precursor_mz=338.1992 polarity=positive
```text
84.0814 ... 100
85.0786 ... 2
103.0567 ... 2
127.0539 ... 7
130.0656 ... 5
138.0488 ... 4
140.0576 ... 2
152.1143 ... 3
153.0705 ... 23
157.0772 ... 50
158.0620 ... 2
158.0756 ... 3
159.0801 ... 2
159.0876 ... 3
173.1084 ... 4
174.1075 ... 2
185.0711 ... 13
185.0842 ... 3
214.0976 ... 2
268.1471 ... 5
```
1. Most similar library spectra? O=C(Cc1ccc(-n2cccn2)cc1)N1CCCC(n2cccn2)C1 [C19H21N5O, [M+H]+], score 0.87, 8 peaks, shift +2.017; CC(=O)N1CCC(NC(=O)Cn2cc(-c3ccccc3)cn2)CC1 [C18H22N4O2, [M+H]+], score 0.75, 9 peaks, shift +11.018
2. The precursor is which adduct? [M+H]+
3. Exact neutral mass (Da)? 337.1903
4. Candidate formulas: C15H31NO5S (-1.1 ppm), C19H23N5O (+4.9 ppm), C15H28FNO6 (+5.5 ppm), C14H23F4N5 (+8.8 ppm), C16H29F2NO2S (+9.5 ppm); 24 CHNOPSFCl formulas within 10 ppm
5. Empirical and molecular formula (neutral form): C19H23N5O
6. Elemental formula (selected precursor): C19H24N5O+
7. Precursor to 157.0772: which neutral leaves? C9H15N3O
8. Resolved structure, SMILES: CC(C)(C)c1nn(-c2ccccc2)cc1CNc1nnc(C2CC2)o1
9. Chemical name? N-[(3-tert-butyl-1-phenyl-1H-pyrazol-4-yl)methyl]-5-cyclopropyl-1,3,4-oxadiazol-2-amine
10. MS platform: Bruker timsTOF Pro 2
11. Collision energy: 40 eV
12. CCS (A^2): 175.8
